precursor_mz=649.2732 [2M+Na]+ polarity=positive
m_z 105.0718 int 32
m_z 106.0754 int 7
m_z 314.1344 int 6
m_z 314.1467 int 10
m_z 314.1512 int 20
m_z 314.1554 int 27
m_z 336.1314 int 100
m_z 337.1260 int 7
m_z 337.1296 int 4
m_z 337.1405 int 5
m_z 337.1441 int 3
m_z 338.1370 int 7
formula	C17H19N3O3
fragments	336.1314 C17H19N3NaO3+; 105.0718 C8H9+
smiles	c12cc(=O)n(Cc3ccc(C)cc3)nc1CCN(C(=O)OC)C2
name	methyl 2-[(4-methylphenyl)methyl]-3-oxo-2H,3H,5H,6H,7H,8H-pyrido[4,3-c]pyridazine-6-carboxylate
instrument	Bruker timsTOF Pro 2
collision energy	40 eV
ccs	252.1
